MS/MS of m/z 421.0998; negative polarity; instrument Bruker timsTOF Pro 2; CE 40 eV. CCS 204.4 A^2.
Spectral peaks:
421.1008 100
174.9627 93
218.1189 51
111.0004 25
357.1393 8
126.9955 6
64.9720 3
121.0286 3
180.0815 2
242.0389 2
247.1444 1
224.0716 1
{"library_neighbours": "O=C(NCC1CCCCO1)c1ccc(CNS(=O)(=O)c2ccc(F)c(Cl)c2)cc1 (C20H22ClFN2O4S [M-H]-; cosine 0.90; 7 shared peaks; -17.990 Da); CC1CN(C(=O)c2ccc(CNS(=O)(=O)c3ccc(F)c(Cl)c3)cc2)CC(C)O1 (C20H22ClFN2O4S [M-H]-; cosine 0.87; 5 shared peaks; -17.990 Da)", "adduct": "[M-H]-", "candidate_formulas": "C20H23ClN2O4S (+0.9 ppm), C16H27ClF3O3PS (+2.8 ppm), C19H23F4O2PS (-5.2 ppm), C16H25Cl2N4O3P (+7.0 ppm); 249 CHNOPSFCl formulas within 10 ppm", "formula": "C20H23ClN2O4S", "precursor_ion": "C20H22ClN2O4S-", "fragments": "218.1189 C13H16NO2-; 174.9627 C6H4ClO2S-; 111.0004 C6H4Cl-", "rdbe": "10", "smiles": "CC1CN(C(=O)c2ccc(CNS(=O)(=O)c3cccc(Cl)c3)cc2)CC(C)O1"}
